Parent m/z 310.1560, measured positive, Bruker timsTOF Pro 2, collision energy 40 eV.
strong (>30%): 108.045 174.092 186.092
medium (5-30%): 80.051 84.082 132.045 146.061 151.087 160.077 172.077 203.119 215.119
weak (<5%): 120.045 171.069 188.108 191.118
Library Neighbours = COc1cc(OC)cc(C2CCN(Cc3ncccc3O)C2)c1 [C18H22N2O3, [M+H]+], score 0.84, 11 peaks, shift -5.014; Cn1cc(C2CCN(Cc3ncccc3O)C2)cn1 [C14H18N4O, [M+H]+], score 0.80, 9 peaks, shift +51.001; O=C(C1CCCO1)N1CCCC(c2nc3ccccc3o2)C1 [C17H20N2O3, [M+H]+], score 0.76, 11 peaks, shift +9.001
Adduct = [M+H]+
Formula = C18H19N3O2
Fragments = 186.092 C12H12NO+, 174.092 C11H12NO+, 108.045 C6H6NO+
Smiles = Oc1cccnc1CN1CCCC(c2nc3ccccc3o2)C1
